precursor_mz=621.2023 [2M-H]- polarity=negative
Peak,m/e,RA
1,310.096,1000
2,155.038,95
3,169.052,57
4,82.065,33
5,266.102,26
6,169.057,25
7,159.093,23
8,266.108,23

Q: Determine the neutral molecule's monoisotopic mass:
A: 311.1037
Q: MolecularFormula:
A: C14H18ClN3O3
Q: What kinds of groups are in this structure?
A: carboxylic acid; amide; pyrimidine; aryl chloride
Q: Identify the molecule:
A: 2-{1-[5-chloro-2-(propan-2-yl)pyrimidin-4-yl]-N-cyclopropylformamido}propanoic acid
Q: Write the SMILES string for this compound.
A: CC(C)c1ncc(Cl)c(C(=O)N(C2CC2)C(C)C(=O)O)n1
Q: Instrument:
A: Bruker timsTOF Pro 2
Q: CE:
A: stepped 20/40/60 eV
Q: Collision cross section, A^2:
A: 238.8
